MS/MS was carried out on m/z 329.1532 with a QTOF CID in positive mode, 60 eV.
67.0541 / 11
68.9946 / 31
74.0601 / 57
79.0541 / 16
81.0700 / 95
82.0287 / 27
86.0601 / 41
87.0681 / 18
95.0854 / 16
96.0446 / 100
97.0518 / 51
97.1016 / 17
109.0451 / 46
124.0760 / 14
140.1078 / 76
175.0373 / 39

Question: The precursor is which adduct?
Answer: [M+H]+
Question: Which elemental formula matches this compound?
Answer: C15H24N2O4S
Question: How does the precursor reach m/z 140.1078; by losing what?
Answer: C7H11NO3S
Question: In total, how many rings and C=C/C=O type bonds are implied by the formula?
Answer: 5
Question: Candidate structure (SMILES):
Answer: C(=O)(NCC1CCCCC1)C(C)S(=O)(=O)Cc1cc(C)on1
